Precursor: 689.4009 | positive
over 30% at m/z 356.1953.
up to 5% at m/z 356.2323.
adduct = [2M+Na]+
formula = C18H27N3O3
fragments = 356.1953 C18H27N3NaO3+
instrument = Bruker timsTOF Pro 2
collision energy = 40 eV
ccs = 272.9
